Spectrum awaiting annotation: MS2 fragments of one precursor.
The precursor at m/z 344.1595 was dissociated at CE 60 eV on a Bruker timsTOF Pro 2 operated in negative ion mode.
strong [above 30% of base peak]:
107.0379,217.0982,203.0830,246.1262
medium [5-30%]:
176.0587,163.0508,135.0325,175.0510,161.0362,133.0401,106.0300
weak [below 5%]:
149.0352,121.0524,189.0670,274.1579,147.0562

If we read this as [M-H]-, the neutral should be 344.1595 + 1.0073 = 345.1668 Da.
Elemental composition C16H22F3N3O2 (+1.1 ppm, RDBE 6), picked from 47 formulas within 10 ppm.
Assign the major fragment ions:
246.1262 C13H16N3O2-, loss of C3H5F3
217.0982 C12H13N2O2-, loss of C4H8F3N
203.0830 C11H11N2O2-, loss of C5H10F3N
176.0587 C9H8N2O2-, loss of C7H13F3N
163.0508 C8H7N2O2-, loss of C8H14F3N
135.0325 C7H5NO2-, loss of C9H16F3N2
107.0379 C6H5NO-, loss of C10H16F3N2O
Output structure C(N(CC)CC1CCN(C(=O)c2c[nH]c(=O)cc2C)C1)C(F)(F)F, formula C16H22F3N3O2.
